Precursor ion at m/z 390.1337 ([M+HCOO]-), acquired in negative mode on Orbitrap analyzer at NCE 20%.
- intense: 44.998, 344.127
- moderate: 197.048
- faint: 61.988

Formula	C17H20ClN5O
Smiles	Cc1ccc(N2CC(N(C)C(=O)NCc3ccc(Cl)cc3)C2)nn1
Name	1-[(4-chlorophenyl)methyl]-3-methyl-3-[1-(6-methylpyridazin-3-yl)azetidin-3-yl]urea
